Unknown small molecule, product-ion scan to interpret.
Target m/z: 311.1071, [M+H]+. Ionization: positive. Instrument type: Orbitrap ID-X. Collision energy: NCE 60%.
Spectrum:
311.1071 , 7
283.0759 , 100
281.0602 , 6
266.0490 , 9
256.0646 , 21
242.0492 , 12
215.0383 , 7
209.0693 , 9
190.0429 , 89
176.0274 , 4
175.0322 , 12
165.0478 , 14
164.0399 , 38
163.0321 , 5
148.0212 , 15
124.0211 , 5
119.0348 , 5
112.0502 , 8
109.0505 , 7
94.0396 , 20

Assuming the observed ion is [M+H]+, M is 311.1071 - 1.0073 = 310.0998 Da.
28 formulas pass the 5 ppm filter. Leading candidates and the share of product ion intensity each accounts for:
C14H16ClFN4O +0.5 ppm, 92%
C15H14N6S -0.8 ppm, 98%
C9H13F3N6O3 -1.0 ppm, 82%
C12H15FN6OS -4.5 ppm, 85%
C14H16ClFN4O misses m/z 148.0212; C15H14N6S gets it as C8H6NS+.
Formula C15H14N6S matches the most product ion signal (-0.8 ppm, 12 rings plus double bonds).
Working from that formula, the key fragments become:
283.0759 C13H11N6S+, loss of ethylene (C2H4)
281.0602 C13H9N6S+, loss of C2H6
266.0490 C13H8N5S+, loss of C2H7N
165.0478 C8H9N2S+, loss of C7H6N4
164.0399 C8H8N2S+, loss of C7H7N4
163.0321 C8H7N2S+, loss of C7H8N4
148.0212 C8H6NS+, loss of C7H9N5
119.0348 C5H3N4+, loss of C10H12N2S
Explained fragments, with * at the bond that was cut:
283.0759 *n1cnc2c(Nc3ccc4sc(C)nc4c3)ncnc21
281.0602 *n1cnc2c(Nc3ccc4sc(C)nc4c3)ncnc21
165.0478 *Nc1ccc2sc(C)nc2c1
164.0399 *Nc1ccc2sc(C)nc2c1
Conclusion: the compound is CCn1cnc2c(Nc3ccc4sc(C)nc4c3)ncnc21, formula C15H14N6S.
